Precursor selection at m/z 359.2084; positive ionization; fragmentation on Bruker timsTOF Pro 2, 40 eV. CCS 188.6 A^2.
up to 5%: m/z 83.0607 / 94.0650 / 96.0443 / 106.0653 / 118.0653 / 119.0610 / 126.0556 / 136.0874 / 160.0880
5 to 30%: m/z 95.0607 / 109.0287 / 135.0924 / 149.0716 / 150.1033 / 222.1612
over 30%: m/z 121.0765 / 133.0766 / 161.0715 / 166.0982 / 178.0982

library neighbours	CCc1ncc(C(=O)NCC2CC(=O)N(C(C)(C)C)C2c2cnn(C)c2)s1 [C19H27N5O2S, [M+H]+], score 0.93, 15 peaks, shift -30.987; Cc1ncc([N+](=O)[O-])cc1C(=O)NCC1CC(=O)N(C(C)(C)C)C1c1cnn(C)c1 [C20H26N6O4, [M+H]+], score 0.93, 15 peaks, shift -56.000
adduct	[M+H]+
formula	C19H26N4O3
fragments	178.0982 C9H12N3O+; 166.0982 C8H12N3O+; 161.0715 C9H9N2O+; 149.0716 C8H9N2O+; 135.0924 C8H11N2+; 133.0766 C8H9N2+; 121.0765 C7H9N2+; 109.0287 C6H5O2+
smiles	Cc1cc(C(=O)NCC2CC(=O)N(C(C)(C)C)C2c2cnn(C)c2)co1
